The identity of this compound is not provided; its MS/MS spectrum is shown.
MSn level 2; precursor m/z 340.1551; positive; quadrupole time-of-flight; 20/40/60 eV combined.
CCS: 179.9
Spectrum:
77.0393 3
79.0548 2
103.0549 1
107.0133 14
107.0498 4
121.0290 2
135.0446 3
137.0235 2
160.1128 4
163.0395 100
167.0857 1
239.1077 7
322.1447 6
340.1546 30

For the [M+H]+ case the neutral comes to 340.1551 - 1.0073 = 339.1478 Da.
Candidate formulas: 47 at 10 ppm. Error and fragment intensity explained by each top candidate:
C17H22FNO5 -1.1 ppm, 90%
C20H21NO4 +2.3 ppm, 99%
C14H22N5O3P +5.3 ppm, 99%
C13H18FN7O3 +6.8 ppm, 96%
Result: C20H21NO4 (+2.3 ppm, RDBE 11). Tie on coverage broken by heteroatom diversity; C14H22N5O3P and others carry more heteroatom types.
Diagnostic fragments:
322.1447 C20H20NO3+, loss of water (H2O)
163.0395 C9H7O3+, loss of C11H15NO
160.1128 C11H14N+, loss of C9H8O4
107.0498 C7H7O+, loss of C13H15NO3
107.0133 C6H3O2+, loss of C14H19NO2
These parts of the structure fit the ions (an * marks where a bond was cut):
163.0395 *C(=O)c1cccc2c1OCCO2
107.0498 *OC(*)c1ccccc1
Assigned: 4-(2,3-dihydro-1,4-benzodioxine-5-carbonyl)-2-methyl-6-phenylmorpholine / C20H21NO4 / CC1CN(C(=O)c2cccc3c2OCCO3)CC(c2ccccc2)O1
